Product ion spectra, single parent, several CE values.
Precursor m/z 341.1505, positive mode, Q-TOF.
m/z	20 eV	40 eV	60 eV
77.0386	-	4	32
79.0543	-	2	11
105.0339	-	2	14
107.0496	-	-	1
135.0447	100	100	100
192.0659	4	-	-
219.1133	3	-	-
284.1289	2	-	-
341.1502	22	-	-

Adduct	[M+H]+
Fragments	135.0447 C8H7O2+; 105.0339 C7H5O+; 79.0543 C6H7+; 77.0386 C6H5+
Formula	C19H20N2O4
Smiles	CN(Cc1ccc2c(c1)OCO2)C(=O)NCC1Cc2ccccc2O1
